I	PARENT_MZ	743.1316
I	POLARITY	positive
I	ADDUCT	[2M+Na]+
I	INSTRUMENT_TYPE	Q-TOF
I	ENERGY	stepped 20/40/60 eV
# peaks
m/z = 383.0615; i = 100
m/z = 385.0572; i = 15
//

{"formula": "C16H16N4O2S2"}
